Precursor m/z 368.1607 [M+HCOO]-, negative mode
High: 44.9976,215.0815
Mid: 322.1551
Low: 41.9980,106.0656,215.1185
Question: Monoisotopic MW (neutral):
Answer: 323.1634
Question: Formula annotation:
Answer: C19H21N3O2
Question: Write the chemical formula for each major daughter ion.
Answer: 322.1551 C19H20N3O2-, 215.0815 C12H11N2O2-, 41.9980 CNO-
Question: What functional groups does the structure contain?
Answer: alcohol; urea; benzene ring; indole
Question: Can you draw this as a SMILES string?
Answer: Cc1ccccc1NC(=O)NCC(O)c1ccc2c(ccn2C)c1
Question: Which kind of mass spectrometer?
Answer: Orbitrap ID-X
Question: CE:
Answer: NCE 20%
